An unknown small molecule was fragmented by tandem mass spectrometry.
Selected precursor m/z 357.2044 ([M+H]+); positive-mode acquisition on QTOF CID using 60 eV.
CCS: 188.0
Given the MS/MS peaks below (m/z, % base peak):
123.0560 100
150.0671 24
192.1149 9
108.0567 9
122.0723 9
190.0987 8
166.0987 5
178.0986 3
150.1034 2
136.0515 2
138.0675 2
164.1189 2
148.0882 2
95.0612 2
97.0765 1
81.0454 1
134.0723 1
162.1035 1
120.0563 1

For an [M+H]+ ion, the uncharged species has mass 357.2044 - 1.0073 = 356.1971 Da.
Elemental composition C18H24N6O2 (+2.9 ppm, RDBE 10), picked from 48 formulas within 10 ppm.
With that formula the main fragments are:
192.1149 C10H14N3O+, loss of C8H11N3O
150.0671 C7H8N3O+, loss of C11H17N3O
123.0560 C6H7N2O+, loss of C12H18N4O
122.0723 C6H8N3+, loss of C12H17N3O2
108.0567 C5H6N3+, loss of C13H19N3O2
The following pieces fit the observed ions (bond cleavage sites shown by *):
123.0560 *C(=O)c1cc(C)nn1C
All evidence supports C18H24N6O2 with the connectivity Cc1cc(C(=O)N2CCOC(c3ccnc(N4CCCC4)n3)C2)n(C)n1.
Stereochemistry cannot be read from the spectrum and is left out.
